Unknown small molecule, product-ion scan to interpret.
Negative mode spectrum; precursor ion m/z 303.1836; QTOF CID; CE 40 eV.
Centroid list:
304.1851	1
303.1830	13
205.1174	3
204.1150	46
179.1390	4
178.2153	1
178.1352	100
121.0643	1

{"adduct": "[M-H]-", "formula": "C16H24N4O2", "smiles": "O=C(CN1CCCC1=O)Nc1cc(C2CCCCCC2)[nH]n1"}
